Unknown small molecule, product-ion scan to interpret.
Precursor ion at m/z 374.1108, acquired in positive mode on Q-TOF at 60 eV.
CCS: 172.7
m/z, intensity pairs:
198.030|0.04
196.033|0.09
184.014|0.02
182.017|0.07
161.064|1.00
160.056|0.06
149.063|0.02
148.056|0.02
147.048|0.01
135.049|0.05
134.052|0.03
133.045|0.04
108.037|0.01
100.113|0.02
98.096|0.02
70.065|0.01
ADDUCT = [M+H]+
FORMULA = C16H21ClFN3O2S
SMILES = C1CCCN(S(=O)(=O)NCCc2c[nH]c3cc(F)c(Cl)cc23)CC1
